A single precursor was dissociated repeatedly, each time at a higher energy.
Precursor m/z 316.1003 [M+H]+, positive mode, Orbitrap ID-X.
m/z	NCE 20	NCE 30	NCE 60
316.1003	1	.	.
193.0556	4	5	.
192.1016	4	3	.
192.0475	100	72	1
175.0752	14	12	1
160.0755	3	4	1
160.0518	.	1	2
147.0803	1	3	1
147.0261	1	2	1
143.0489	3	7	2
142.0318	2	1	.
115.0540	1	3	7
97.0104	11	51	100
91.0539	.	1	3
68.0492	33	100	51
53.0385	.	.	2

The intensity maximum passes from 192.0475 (C10H10NOS+) at low energy to 97.0104 (C5H5S+) at high energy.
FRAGMENTS: 192.0475 C10H10NOS+; 175.0752 C11H11O2+; 97.0104 C5H5S+; 68.0492 C4H6N+
FORMULA: C17H17NO3S
SMILES: COc1ccccc1OCC#CCNC(=O)Cc1cccs1
